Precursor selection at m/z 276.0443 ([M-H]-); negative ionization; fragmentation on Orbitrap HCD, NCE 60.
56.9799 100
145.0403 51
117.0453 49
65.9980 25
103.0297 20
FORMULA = C12H11N3O3S
SMILES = O=C(O)c1csc(CCNC(=O)c2ccccn2)n1
